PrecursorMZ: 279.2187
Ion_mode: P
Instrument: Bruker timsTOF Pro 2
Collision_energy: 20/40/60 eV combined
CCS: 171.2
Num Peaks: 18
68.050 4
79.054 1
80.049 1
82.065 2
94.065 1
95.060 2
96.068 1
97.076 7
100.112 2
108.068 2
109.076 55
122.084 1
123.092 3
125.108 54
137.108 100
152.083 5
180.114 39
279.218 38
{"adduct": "[M+H]+", "formula": "C15H26N4O", "smiles": "C1(NC(=O)NCc2c(C)nn(CC)c2C)(C(C)C)CC1"}
